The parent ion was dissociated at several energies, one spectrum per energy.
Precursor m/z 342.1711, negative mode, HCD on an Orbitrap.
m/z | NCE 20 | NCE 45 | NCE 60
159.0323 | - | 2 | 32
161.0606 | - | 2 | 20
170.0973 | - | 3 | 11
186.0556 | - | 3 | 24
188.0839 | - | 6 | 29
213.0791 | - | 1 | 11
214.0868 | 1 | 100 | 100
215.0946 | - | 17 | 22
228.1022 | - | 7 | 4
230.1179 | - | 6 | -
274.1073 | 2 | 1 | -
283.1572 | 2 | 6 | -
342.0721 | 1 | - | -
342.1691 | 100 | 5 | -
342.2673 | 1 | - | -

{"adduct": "[M-H]-", "fragments": "215.0946 C13H13NO2-; 214.0868 C13H12NO2-; 213.0791 C13H11NO2-; 188.0839 C12H12O2-; 186.0556 C11H8NO2-; 170.0973 C12H12N-; 161.0606 C10H9O2-; 159.0323 C9H5NO2-", "formula": "C20H25NO4", "class": "Anisoles", "smiles": "O(C)c1ccc(C2(C#N)CCC(C(=O)O)CC2)cc1OC1CCCC1", "name": "Cilomilast"}
